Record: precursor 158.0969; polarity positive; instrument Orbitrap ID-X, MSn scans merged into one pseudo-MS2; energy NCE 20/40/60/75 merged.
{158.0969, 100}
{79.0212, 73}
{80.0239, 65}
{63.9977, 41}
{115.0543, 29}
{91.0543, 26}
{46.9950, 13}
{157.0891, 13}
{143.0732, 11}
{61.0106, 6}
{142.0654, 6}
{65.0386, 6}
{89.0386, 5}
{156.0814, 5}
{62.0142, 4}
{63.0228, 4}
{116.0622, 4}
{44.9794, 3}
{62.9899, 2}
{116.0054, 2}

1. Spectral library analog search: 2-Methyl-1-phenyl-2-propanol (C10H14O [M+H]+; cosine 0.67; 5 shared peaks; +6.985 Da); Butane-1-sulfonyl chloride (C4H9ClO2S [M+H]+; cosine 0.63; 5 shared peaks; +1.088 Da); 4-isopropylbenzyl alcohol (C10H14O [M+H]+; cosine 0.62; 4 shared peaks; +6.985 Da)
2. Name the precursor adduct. [M+H]+
3. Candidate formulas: C11H11N (+3.0 ppm), C8H12FNO (-4.3 ppm)
4. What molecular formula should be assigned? C11H11N
5. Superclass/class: Quinolines and derivatives
6. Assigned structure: c12ccc(C)nc1ccc(C)c2
7. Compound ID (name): 2,6-DIMETHYLQUINOLINE
